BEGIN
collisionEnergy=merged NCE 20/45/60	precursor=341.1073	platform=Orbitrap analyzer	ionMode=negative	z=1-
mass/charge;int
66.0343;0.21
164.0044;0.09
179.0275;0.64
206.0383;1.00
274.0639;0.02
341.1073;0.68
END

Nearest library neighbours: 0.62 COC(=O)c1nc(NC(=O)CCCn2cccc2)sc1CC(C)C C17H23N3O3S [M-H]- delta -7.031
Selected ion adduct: [M-H]-
Formula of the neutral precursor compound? C17H18N4O2S
Elemental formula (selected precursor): C17H17N4O2S-
Best-matching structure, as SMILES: CC(=O)Nc1ccc2nc(NC(=O)CCCn3cccc3)sc2c1
